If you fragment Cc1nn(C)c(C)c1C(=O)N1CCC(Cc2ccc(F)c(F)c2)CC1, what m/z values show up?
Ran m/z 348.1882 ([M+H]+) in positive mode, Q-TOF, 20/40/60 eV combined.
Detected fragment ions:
101.0201/0.03 | 127.0357/0.99 [C7H5F2+] | 133.0452/0.04 [C9H6F+] | 137.0712/0.57 [C7H9N2O+] | 141.0514/0.03 [C8H7F2+] | 153.0513/0.17 [C9H7F2+] | 167.0669/0.05 [C10H9F2+] | 238.1041/0.21 [C13H14F2NO+] | 348.1886/1.00 [C19H24F2N3O+]
